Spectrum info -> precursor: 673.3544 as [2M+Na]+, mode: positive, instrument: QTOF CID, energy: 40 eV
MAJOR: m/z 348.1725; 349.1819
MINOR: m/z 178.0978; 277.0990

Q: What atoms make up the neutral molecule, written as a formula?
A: C16H27N3O2S
Q: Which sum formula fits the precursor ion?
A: C32H54N6NaO4S2+
Q: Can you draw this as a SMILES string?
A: O=C(NC1CCC(C(=O)N2CCSCC2)CC1)N1CCCC1
